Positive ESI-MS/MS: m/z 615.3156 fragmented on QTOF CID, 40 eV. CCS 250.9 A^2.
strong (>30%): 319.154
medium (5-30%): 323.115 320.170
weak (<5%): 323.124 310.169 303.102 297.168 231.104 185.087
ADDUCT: [2M+Na]+
NEUTRAL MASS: 296.1637
FORMULA: C17H20N4O
FRAGMENTS: 319.154 C17H20N4NaO+
SMILES: Cc1ccnc(N(C)Cc2ccc(C(=O)NC3CC3)cc2)n1
